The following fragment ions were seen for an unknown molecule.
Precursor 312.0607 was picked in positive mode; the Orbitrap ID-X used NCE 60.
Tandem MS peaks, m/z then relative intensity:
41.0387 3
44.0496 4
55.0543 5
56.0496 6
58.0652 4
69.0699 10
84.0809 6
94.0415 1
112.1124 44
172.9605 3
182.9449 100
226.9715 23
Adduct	[M+H]+
Neutral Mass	311.0521
Precursor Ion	C14H19BrNO2+
Fragments	226.9715 C9H8BrO2+; 182.9449 C7H4BrO+; 112.1124 C7H14N+; 84.0809 C5H10N+; 69.0699 C5H9+; 56.0496 C3H6N+; 55.0543 C4H7+; 44.0496 C2H6N+
Neutral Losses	C5H11N (piperidine) to 226.9715
Diagnostic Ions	84.0809 = tetrahydropyridinium (piperidine type)
Formula	C14H18BrNO2
Rdbe	6
Groups	ester, tertiary amine, benzene ring, piperidine, aryl bromide
Smiles	O=C(OCCN1CCCCC1)c1ccc(Br)cc1
